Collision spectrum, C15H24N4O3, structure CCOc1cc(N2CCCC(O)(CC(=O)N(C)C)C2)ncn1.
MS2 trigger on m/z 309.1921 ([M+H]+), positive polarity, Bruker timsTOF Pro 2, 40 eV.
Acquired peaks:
# mz | relative abundance
194.093 | 100
190.099 | 64
222.125 | 33
218.130 | 25
218.093 | 15
124.051 | 9
246.124 | 8
96.081 | 8
152.108 | 7
72.045 | 7
152.082 | 5
140.108 | 4
Collision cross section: 169.7
